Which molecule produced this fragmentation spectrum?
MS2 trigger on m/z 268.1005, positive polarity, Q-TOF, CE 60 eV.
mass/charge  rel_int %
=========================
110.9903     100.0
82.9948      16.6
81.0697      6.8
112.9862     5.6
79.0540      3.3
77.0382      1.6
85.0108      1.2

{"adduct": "[M+H]+", "neutral_mass": "267.0929", "precursor_ion": "C13H18NO3S+", "fragments": "110.9903 C5H3OS+, 82.9948 C4H3S+, 81.0697 C6H9+, 79.0540 C6H7+", "formula": "C13H17NO3S", "rdbe": "6", "groups": "carboxylic acid; amide; thiophene", "smiles": "O=C(O)CC1CCCCC1NC(=O)c1cccs1"}
